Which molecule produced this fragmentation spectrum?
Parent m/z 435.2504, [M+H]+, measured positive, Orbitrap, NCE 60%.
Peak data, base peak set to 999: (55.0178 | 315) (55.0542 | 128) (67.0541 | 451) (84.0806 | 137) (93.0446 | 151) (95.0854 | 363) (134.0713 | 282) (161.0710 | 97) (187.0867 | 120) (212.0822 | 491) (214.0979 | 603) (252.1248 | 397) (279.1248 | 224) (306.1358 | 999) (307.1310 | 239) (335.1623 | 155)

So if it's [M+H]+, the molecule itself is 435.2504 - 1.0073 = 434.2431 Da.
Neutral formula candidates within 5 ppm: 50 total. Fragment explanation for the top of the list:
C24H30N6O2 +0.2 ppm, 100%
C21H31FN6O3 -2.4 ppm, 100%
C22H35N4O3P -3.6 ppm, 100%
Equal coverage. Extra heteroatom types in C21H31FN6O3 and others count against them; C24H30N6O2 stands (+0.2 ppm, RDBE 13).
Taking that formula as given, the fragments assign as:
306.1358 C17H16N5O+, loss of C7H15NO
252.1248 C14H14N5+, loss of C10H17NO2
214.0979 C12H12N3O+, loss of C12H19N3O
212.0822 C12H10N3O+, loss of C12H21N3O
67.0541 C5H7+, loss of C19H24N6O2
The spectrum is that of CDK12-IN-E9, C24H30N6O2, SMILES C=CC(=O)Nc1cccc(Nc2cc(N3CCCCC3CCO)nc3c(CC)cnn23)c1.
